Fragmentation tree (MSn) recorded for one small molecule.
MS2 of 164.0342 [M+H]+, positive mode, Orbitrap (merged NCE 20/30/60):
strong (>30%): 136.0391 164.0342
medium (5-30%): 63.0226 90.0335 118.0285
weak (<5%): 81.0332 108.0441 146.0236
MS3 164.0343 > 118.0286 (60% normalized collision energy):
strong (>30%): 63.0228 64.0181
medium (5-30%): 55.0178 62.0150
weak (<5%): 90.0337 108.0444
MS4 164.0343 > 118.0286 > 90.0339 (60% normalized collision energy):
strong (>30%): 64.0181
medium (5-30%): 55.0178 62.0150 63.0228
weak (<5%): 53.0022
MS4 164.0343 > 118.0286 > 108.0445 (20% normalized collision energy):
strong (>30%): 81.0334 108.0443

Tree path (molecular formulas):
C8H6NO3+ -(CH2O2)-> C7H4NO+ -(CO)-> C6H4N+
Formula	C8H5NO3
Smiles	c1cc2c(C(=O)O)nccc2o1
